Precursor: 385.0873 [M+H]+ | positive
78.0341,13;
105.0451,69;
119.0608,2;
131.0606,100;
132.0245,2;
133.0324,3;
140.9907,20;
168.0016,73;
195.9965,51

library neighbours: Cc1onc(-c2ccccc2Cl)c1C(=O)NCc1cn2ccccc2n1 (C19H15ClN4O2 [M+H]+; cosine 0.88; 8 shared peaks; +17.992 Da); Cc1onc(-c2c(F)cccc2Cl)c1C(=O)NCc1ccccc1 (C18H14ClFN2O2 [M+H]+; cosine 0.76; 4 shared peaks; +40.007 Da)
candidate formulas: C17H21O6PS (+1.0 ppm), C19H14ClFN4O2 (+2.8 ppm), C12H21F4O5PS (+4.4 ppm), C9H20ClF3N6OS2 (+5.1 ppm), C9H18Cl2N10OS (+9.7 ppm); 192 CHNOPSFCl formulas within 10 ppm
formula: C19H14ClFN4O2
fragments: 195.9965 C9H4ClFNO+, 168.0016 C8H4ClFN+, 131.0606 C8H7N2+
groups: amide; benzene ring; pyridine; imidazole; aryl fluoride; aryl chloride
smiles: Cc1onc(-c2c(F)cccc2Cl)c1C(=O)NCc1cn2ccccc2n1
instrument: Bruker timsTOF Pro 2
collision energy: 60 eV
ccs: 185.1
